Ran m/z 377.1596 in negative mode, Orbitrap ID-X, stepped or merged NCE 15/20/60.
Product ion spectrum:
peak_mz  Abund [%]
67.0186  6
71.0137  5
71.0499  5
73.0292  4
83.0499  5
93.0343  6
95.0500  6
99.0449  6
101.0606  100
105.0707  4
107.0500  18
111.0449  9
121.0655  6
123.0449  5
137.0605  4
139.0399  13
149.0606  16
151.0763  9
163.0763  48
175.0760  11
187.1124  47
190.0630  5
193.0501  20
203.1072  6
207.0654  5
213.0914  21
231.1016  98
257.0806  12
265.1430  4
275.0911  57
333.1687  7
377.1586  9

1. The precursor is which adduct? [M-H]-
2. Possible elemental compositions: C15H26F4O6 (+0.9 ppm), C20H26O7 (-2.6 ppm), C13H26N6O5S (-4.4 ppm); 45 CHNOPSFCl formulas within 5 ppm
3. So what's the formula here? C20H26O7
4. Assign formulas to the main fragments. 275.0911 C15H15O5-; 231.1016 C14H15O3-; 101.0606 C5H9O2-
5. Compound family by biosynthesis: Terpenoids / Sesquiterpenoids
6. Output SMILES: C=C1C(=O)OC2C1CC(=O)C(C)C(O)(C(=O)C=CC)C2OC(=O)C(C)CC
